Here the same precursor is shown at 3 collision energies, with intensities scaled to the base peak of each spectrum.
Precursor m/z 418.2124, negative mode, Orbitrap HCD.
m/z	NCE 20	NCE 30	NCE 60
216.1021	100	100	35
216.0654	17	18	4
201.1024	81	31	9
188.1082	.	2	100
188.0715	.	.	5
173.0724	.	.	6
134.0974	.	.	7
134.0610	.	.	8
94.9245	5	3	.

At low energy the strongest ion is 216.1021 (C13H14NO2-), but at high energy 188.1082 (C12H14NO-) outgrows it.
{"adduct": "[M-H]-", "formula": "C25H29N3O3", "smiles": "CC(C)c1ccc(NC(=O)C2CC(=O)N(c3cccc(NC(=O)C4CCC4)c3)C2)cc1", "name": "1-(3-CYCLOBUTANEAMIDOPHENYL)-5-OXO-N-[4-(PROPAN-2-YL)PHENYL]PYRROLIDINE-3-CARBOXAMIDE"}
